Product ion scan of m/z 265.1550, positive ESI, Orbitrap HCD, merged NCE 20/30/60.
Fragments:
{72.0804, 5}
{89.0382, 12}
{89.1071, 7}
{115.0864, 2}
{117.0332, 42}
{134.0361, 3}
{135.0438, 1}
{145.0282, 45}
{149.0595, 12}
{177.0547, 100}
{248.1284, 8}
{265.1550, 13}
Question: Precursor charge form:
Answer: [M+H]+
Question: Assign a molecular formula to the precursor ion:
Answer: C14H21N2O3+
Question: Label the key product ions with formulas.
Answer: 177.0547 C10H9O3+, 149.0595 C9H9O2+, 145.0282 C9H5O2+, 117.0332 C8H5O+, 89.0382 C7H5+
Question: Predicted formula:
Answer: C14H20N2O3
Question: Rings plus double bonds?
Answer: 6
Question: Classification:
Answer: Phenylpropanoids and polyketides / Cinnamic acids and derivatives
Question: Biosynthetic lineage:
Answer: Alkaloids > Ornithine alkaloids
Question: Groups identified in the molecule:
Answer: amide; phenol; methoxy; primary amine; benzene ring
Question: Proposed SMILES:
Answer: COc1cc(C=CC(=O)NCCCCN)ccc1O
Question: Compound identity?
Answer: Feruloylputrescine
